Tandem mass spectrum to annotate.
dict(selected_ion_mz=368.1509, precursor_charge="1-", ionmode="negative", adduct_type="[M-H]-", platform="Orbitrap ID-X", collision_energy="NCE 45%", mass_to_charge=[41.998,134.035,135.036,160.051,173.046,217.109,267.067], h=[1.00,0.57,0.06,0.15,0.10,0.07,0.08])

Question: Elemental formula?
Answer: C19H20FN5O2
Question: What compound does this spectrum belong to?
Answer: 5-[3-(4-FLUOROPHENYL)-1,2,4-OXADIAZOL-5-YL]-N-[2-(MORPHOLIN-4-YL)ETHYL]PYRIDIN-2-AMINE
Question: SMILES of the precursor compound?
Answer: Fc1ccc(-c2noc(-c3ccc(NCCN4CCOCC4)nc3)n2)cc1
